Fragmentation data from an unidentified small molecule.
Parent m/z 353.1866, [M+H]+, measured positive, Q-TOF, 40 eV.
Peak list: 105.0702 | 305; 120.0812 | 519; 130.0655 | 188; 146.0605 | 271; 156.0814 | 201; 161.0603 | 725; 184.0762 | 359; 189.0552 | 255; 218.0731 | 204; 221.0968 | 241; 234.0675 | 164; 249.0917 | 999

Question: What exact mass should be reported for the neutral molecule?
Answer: 352.1787
Question: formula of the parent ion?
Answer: C21H25N2O3+
Question: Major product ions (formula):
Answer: 249.0917 C17H13O2+, 184.0762 C12H10NO+, 161.0603 C10H9O2+, 120.0812 C8H10N+, 105.0702 C8H9+
Question: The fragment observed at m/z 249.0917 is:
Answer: C17H13O2+
Question: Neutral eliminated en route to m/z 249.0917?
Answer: C4H12N2O
Question: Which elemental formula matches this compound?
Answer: C21H24N2O3
Question: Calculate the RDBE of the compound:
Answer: 11
Question: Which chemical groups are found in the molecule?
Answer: amide; methoxy; tertiary amine; benzene ring; furan
Question: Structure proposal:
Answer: COc1ccc2c(CC(=O)NCc3ccccc3CN(C)C)coc2c1
Question: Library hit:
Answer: N-({2-[(dimethylamino)methyl]phenyl}methyl)-2-(6-methoxy-1-benzofuran-3-yl)acetamide
